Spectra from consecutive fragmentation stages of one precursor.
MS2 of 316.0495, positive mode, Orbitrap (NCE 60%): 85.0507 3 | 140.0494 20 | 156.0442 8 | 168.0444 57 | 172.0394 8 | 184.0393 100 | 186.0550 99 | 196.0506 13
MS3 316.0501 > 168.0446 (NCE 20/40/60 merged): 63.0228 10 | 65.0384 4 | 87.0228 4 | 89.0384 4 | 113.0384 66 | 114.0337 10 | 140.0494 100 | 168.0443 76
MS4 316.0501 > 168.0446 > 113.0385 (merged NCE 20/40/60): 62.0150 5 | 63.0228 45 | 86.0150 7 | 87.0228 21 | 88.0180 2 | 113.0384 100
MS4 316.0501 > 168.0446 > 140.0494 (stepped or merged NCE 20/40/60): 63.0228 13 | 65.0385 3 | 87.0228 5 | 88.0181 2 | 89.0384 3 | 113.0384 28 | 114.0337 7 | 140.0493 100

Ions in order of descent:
C13H10N5O3S+ -(C2H4N4O2S)-> C11H6NO+ -(C2HNO)-> C9H5+
C13H10N5O3S+ -(C2H4N4O2S)-> C11H6NO+ -(CO)-> C10H6N+
Adduct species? [M+H]+
Predicted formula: C13H9N5O3S
Give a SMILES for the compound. O=C1Nc2ccc(S(=O)(=O)Nc3ncn[nH]3)c3cccc1c23
